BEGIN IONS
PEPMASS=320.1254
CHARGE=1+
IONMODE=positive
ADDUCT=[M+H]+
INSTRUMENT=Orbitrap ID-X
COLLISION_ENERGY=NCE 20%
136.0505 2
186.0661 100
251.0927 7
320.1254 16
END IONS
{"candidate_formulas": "C16H13N7O (-0.1 ppm), C12H24ClF2NO2S (-1.0 ppm), C14H22ClNO5 (-1.7 ppm), C10H23FNO7P (-4.7 ppm), C13H19F2N3O2S (+4.8 ppm); 25 CHNOPSFCl formulas within 5 ppm", "formula": "C16H13N7O", "precursor_ion": "C16H14N7O+", "fragments": "251.0927 C14H11N4O+; 186.0661 C10H8N3O+", "smiles": "O=C(Nc1ccnc2ccnn12)c1ccc(Cn2cncn2)cc1"}
